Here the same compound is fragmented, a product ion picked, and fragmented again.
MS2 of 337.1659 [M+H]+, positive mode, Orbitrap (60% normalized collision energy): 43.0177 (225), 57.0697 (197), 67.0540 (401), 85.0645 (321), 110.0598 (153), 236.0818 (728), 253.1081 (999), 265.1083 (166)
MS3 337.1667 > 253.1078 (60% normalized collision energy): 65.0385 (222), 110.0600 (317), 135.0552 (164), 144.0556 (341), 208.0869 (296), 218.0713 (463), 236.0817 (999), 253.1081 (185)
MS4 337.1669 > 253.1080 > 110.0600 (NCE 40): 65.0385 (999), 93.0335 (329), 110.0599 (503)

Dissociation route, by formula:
C19H21N4O2+ -(C5H8O)-> C14H13N4O+ -(C8H5N3)-> C6H8NO+
1. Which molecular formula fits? C19H20N4O2
2. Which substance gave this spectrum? GNF-Pf-2034
3. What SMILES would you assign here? Oc1cccc(Nc2nc(NCC3CCCO3)c3ccccc3n2)c1
